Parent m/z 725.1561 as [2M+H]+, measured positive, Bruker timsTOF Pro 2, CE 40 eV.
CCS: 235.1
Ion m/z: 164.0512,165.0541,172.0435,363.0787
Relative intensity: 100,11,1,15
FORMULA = C17H15FN2O4S
PRECURSOR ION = C34H31F2N4O8S2+
FRAGMENTS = 164.0512 C9H7FNO+
RDBE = 11
SMILES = O=S(C)(=O)c1ccccc1NC(=O)C1CC(=O)Nc2cc(F)ccc21
NAME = 7-fluoro-N-(2-methanesulfonylphenyl)-2-oxo-1,2,3,4-tetrahydroquinoline-4-carboxamide
